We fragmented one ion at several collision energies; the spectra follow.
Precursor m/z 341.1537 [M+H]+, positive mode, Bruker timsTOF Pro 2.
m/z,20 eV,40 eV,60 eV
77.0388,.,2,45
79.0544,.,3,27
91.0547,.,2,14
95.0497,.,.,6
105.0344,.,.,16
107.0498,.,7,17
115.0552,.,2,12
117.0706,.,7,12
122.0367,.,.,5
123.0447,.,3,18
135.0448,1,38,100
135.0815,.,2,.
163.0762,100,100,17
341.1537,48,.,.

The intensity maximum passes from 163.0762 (C10H11O2+) at low energy to 135.0448 (C8H7O2+) at high energy.
- Which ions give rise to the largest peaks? 163.0762 C10H11O2+, 135.0448 C8H7O2+, 123.0447 C7H7O2+, 117.0706 C9H9+, 115.0552 C9H7+, 107.0498 C7H7O+, 105.0344 C7H5O+, 91.0547 C7H7+
- what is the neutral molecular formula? C16H24N2O4S
- Can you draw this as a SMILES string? CS(=O)(=O)N1CCCC(NCc2cccc3c2OCCCO3)C1
